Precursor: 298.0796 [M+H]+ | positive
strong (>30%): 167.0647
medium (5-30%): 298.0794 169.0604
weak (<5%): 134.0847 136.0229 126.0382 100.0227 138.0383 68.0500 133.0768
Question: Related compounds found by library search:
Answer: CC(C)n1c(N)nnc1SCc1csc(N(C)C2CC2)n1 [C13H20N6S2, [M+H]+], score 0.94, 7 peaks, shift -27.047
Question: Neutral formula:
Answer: C11H15N5OS2
Question: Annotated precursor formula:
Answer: C11H16N5OS2+
Question: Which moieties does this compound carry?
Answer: thioether, thiazole
Question: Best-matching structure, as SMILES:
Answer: n1(C)c(SCc2csc(N(C)C3CC3)n2)n[nH]c1=O
Question: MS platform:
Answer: Bruker timsTOF Pro 2
Question: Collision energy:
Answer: 20 eV
Question: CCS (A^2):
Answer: 164.8
